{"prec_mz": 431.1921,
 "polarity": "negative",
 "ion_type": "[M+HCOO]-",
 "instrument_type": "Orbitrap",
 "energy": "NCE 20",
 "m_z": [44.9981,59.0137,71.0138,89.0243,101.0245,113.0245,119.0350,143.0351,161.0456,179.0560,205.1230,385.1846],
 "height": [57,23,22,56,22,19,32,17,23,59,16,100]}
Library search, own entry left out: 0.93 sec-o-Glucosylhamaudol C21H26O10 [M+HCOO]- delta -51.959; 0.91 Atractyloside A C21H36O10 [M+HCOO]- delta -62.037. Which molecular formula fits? C19H30O8. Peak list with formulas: 179.0560 C6H11O6-; 89.0243 C3H5O3-; 44.9981 CHO2-. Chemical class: Fatty Acyls / Fatty acyl glycosides. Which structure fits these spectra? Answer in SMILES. CC1=CC(=O)CC(C)(C)C1C=CC(CO)OC1OC(CO)C(O)C(O)C1O.
